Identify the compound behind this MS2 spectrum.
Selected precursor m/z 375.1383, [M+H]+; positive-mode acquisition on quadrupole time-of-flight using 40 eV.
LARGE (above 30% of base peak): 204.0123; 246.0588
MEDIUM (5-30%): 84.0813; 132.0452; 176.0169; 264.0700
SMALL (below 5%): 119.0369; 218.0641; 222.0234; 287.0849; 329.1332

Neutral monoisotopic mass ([M+H]+): 375.1383 - 1.0073 = 374.1310 Da
Accurate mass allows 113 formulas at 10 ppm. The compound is C19H22N2O4S (+2.7 ppm, 10 rings plus double bonds).
Fragments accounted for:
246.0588 C13H12NO2S+, loss of C6H11NO2
218.0641 C12H12NOS+, loss of C7H11NO3
204.0123 C10H6NO2S+, loss of C9H17NO2
176.0169 C9H6NOS+, loss of C10H17NO3
84.0813 C5H10N+, loss of C14H13NO4S; tetrahydropyridinium (piperidine type)
Substructures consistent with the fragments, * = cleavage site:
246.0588 *C(=O)c1csc(-c2ccc(OC(C)C)cc2)n1
218.0641 *c1csc(-c2ccc(OC(C)C)cc2)n1
204.0123 *Oc1ccc(-c2nc(C(*)=O)cs2)cc1
176.0169 *Oc1ccc(-c2nc(*)cs2)cc1
Everything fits C1(C(=O)O)CCCCN1C(=O)c1csc(-c2ccc(OC(C)C)cc2)n1, a C19H22N2O4S molecule.
Note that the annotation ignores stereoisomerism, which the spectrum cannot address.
